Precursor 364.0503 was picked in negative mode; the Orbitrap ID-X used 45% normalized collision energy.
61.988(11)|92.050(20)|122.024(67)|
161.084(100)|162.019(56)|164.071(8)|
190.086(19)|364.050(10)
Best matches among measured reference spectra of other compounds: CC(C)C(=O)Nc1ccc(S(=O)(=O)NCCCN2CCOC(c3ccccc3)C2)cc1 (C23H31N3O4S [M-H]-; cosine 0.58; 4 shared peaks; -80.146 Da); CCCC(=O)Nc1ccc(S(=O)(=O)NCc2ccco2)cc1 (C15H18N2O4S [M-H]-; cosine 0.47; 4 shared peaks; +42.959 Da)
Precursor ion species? [M-H]-
Molecular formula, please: C18H17Cl2NO3
Name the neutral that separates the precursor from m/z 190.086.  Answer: C7H4Cl2O
Rings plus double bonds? 10
Write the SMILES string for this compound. CC(C)C(=O)Nc1cccc(C(=O)OCc2ccc(Cl)c(Cl)c2)c1
